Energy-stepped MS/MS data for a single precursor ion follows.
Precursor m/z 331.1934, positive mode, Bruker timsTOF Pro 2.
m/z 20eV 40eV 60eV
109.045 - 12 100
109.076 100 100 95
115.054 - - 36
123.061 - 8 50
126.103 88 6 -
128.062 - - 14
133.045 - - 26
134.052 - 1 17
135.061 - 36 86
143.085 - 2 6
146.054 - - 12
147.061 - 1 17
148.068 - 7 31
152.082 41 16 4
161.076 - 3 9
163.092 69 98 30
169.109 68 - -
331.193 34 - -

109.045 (C7H6F+) becomes the base peak at high energy, while 109.076 (C6H9N2+) holds that role at low energy.
What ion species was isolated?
[M+H]+
Product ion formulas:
169.109 C7H13N4O+, 163.092 C11H12F+, 152.082 C7H10N3O+, 148.068 C10H9F+, 147.061 C10H8F+, 146.054 C10H7F+, 135.061 C9H8F+, 134.052 C9H7F+
Identify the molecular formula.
C18H23FN4O
Elucidated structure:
c1ccc2c(c1F)CCC(C)C2NC(=O)NCCc1cnn(C)c1
Compound:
1-(5-fluoro-2-methyl-1,2,3,4-tetrahydronaphthalen-1-yl)-3-[2-(1-methyl-1H-pyrazol-4-yl)ethyl]urea
